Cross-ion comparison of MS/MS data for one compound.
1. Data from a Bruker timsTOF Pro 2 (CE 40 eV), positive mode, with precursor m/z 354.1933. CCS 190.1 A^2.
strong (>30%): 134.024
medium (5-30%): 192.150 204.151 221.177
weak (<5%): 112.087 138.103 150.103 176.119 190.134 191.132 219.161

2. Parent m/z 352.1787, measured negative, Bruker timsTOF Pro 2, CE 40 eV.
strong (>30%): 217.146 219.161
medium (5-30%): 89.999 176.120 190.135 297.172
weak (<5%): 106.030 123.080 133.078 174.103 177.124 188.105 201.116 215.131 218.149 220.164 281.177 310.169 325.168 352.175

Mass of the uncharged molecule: 353.1860 from 354.1933 as [M+H]+; 353.1860 from 352.1787 as [M-H]-.
formula	C19H23N5O2
fragments	from the [M+H]+ precursor, 221.177 C12H21N4+, 204.151 C12H18N3+, 192.150 C11H18N3+, 134.024 C7H4NO2+, 112.087 C5H10N3+
smiles	Cc1oc(C#N)cc1C(=O)N1CC(c2nc(C(C)C)n[nH]2)C(C2CC2)C1
